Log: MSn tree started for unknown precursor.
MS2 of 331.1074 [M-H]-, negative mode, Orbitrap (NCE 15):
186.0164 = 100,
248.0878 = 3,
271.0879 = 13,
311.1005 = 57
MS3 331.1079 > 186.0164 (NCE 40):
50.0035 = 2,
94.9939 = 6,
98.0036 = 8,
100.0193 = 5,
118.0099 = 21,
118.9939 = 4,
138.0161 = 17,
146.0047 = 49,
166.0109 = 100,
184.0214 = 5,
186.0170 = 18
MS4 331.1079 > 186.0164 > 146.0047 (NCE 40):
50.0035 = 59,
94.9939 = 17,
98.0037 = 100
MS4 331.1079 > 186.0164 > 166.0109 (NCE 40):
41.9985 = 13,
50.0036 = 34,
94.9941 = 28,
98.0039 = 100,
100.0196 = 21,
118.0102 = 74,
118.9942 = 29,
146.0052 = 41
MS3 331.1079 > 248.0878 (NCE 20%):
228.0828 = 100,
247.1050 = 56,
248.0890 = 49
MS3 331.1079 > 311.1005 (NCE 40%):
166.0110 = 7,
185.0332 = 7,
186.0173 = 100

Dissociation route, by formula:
C15H15F4N2O2- -(CH3F2NO)-> C14H12F2NO-
C15H15F4N2O2- -(FH)-> C15H14F3N2O2-
Which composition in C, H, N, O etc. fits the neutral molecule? C15H16F4N2O2
Assigned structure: NC(=O)C1(CNC(=O)C(F)(F)c2c(F)cccc2F)CCCC1
